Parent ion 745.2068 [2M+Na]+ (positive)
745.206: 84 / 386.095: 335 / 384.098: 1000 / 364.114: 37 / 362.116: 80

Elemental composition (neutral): C19H20ClNO4. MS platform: Bruker timsTOF Pro 2. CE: 20 eV. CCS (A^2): 266.5.
